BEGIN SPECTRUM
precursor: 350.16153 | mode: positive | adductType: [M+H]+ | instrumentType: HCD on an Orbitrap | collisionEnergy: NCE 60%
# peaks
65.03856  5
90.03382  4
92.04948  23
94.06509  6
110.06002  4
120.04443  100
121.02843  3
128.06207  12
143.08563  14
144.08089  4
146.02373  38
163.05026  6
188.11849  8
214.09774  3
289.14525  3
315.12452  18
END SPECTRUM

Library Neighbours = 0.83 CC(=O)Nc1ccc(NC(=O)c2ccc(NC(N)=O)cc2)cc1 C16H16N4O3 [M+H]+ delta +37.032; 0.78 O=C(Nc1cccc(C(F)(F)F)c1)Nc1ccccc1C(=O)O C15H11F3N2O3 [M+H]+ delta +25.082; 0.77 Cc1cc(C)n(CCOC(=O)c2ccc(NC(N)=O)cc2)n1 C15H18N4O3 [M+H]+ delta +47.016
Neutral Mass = 349.1539
Candidate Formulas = C19H19N5O2 (+1.1 ppm), C9H25F2N7OS2 (+3.6 ppm), C17H24N3O3P (-3.7 ppm); 30 CHNOPSFCl formulas within 5 ppm
Formula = C19H19N5O2
Fragments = 146.02373 C8H4NO2+; 120.04443 C7H6NO+; 92.04948 C6H6N+
Smiles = Cc1cc(C)cc(-c2cc(NC(=O)c3ccc(NC(N)=O)cc3)n[nH]2)c1
